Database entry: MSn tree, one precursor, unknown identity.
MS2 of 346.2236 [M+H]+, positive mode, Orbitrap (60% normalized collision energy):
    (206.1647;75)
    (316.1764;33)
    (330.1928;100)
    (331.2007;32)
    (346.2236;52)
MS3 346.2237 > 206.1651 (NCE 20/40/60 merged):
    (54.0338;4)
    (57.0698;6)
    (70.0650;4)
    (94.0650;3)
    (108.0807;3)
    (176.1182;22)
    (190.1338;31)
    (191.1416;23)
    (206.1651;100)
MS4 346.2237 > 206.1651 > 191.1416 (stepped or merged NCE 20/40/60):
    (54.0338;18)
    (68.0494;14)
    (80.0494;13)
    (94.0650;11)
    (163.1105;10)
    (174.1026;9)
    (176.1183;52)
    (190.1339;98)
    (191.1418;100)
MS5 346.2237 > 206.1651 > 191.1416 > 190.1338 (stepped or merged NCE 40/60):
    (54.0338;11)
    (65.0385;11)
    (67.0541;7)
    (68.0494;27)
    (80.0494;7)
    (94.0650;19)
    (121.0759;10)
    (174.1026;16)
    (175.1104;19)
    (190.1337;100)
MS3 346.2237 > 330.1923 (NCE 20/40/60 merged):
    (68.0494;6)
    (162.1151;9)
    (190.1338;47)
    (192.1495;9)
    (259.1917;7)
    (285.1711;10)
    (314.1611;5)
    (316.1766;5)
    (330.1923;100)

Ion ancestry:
C18H28N5O2+ -(C6H8N2O2)-> C12H20N3+ -(CH3)-> C11H17N3+ -(H)-> C11H16N3+
C18H28N5O2+ -(CH4)-> C17H24N5O2+
Formula: C18H27N5O2
Smiles: CC(C)c1nc(N2CCCC3(C2)NC(=O)NC3=O)cc(C(C)(C)C)n1
